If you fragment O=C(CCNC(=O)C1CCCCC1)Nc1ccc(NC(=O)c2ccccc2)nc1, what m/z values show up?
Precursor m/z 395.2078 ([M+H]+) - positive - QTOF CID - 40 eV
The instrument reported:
- MODERATE: 111.0808 [C7H11O+] 112.1125 [C7H14N+] 147.0557 [C8H7N2O+] 182.1178 [C10H16NO2+] 256.1080 [C14H14N3O2+] 267.1244 [C15H15N4O+]
- MAJOR: 83.0859 [C6H11+] 105.0339 [C7H5O+] 196.0874 [C12H10N3+] 214.0979 [C12H12N3O+] 250.0978 [C15H12N3O+] 268.1082 [C15H14N3O2+] 285.1349 [C15H17N4O2+]
CCS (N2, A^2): 209.2
